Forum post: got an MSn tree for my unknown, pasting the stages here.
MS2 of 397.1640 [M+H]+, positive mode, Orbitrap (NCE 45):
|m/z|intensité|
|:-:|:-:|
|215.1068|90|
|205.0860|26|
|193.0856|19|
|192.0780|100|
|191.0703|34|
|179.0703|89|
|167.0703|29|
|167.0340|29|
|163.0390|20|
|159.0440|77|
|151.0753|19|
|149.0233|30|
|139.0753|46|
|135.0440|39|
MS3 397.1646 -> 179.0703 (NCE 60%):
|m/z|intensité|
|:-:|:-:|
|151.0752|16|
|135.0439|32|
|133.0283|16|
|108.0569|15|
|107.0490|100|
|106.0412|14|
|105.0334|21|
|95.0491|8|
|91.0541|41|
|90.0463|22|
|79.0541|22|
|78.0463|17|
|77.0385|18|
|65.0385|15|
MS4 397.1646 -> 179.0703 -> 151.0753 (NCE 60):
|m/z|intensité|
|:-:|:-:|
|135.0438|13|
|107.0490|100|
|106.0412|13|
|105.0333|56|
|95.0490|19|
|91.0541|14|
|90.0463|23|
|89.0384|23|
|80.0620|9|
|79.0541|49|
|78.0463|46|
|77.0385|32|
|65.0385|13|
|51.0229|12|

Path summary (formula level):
C23H25O6+ -(C13H14O3)-> C10H11O3+ -(CO)-> C9H11O2+
Formula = C23H24O6
Np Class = Shikimates and Phenylpropanoids / Isoflavonoids / Rotenoids
Name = Dihydrorotenone
Smiles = COc1cc2c(cc1OC)C1C(=O)c3ccc4c(c3OC1CO2)CC(C(C)C)O4
Reported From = Tephrosia candida
